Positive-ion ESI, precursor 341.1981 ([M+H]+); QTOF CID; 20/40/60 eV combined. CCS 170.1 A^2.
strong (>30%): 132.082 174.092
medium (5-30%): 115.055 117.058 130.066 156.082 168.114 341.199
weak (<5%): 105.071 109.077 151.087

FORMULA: C19H24N4O2
GROUPS: amide; benzene ring; pyrazole
NAME: N-(1-acetyl-1,2,3,4-tetrahydroquinolin-4-yl)-3-(1,3-dimethyl-1H-pyrazol-4-yl)propanamide
SMILES: CC(=O)N1CCC(NC(=O)CCc2cn(C)nc2C)c2ccccc21
